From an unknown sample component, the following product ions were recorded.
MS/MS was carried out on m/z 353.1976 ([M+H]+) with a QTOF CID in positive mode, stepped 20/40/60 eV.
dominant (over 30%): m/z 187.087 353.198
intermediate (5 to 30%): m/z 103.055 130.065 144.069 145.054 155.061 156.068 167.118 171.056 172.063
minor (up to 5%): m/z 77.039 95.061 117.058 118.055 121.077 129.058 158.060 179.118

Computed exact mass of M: 352.1899
How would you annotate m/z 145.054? C9H7NO+
The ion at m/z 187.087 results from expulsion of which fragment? C9H14N2O
Neutral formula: C20H24N4O2
Compound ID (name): 5-methoxy-N-{[(2R,3S)-2-(1-methyl-1H-pyrazol-5-yl)oxan-3-yl]methyl}isoquinolin-1-amine
Resolved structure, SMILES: COc1cccc2c(NCC3CCCOC3c3ccnn3C)nccc12
